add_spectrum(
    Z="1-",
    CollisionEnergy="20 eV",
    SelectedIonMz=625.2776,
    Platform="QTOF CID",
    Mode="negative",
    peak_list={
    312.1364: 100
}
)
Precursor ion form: [2M-H]-
Which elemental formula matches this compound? C17H19N3O3
Major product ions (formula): 312.1364 C17H18N3O3-
